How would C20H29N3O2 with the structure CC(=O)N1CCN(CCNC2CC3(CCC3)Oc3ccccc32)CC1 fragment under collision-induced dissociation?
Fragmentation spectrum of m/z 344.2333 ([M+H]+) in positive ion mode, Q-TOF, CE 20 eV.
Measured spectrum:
107.050; 0.05 <C7H7O+> | 131.050; 0.12 <C9H7O+> | 145.101; 0.05 <C11H13+> | 155.118; 0.05 <C8H15N2O+> | 172.145; 0.39 <C8H18N3O+> | 173.097; 1.00 <C12H13O+>
